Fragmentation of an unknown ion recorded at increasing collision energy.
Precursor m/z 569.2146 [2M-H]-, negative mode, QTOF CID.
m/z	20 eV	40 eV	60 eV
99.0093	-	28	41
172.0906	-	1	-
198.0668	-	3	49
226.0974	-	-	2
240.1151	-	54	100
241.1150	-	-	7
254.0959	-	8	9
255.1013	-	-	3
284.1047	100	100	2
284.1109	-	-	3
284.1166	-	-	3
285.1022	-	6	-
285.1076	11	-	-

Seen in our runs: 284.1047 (C15H14N3O3-) tops the low-energy scan, 240.1151 (C14H14N3O-) tops the high-energy scan.
1. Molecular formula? C15H15N3O3
2. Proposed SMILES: O=C(O)C1CC(=O)N(c2cccc(Cn3cccn3)c2)C1
